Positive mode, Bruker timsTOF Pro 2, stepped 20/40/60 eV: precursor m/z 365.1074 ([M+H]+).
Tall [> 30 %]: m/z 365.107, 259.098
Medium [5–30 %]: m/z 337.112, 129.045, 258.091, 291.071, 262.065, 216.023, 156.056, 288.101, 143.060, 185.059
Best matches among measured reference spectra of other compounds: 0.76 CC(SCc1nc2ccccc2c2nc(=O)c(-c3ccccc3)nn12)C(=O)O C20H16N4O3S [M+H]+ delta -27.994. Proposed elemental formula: C19H16N4O2S. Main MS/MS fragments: 337.112 C18H17N4OS+; 291.071 C16H11N4S+; 259.098 C16H11N4+. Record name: 6-{[(2-hydroxyethyl)sulfanyl]methyl}-3-phenyl-2H-[1,2,4]triazino[2,3-c]quinazolin-2-one. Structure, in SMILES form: O=c1nc2c3ccccc3nc(CSCCO)n2nc1-c1ccccc1.
